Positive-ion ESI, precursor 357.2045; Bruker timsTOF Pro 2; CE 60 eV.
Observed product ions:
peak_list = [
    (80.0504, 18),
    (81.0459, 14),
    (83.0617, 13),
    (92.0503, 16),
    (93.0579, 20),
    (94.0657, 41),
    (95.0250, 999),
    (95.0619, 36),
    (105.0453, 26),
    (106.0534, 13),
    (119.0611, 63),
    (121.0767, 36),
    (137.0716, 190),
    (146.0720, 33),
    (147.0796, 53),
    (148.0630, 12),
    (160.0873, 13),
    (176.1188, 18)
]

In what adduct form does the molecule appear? [M+H]+. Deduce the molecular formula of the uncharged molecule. C18H24N6O2. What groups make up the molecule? amide; lactam; pyrazole. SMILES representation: CCCn1cc(C(=O)NC2CC(=O)N(C3CC3)C2c2ccnn2C)cn1. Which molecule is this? N-[(2R,3R)-1-cyclopropyl-2-(1-methyl-1H-pyrazol-5-yl)-5-oxopyrrolidin-3-yl]-1-propyl-1H-pyrazole-4-carboxamide.
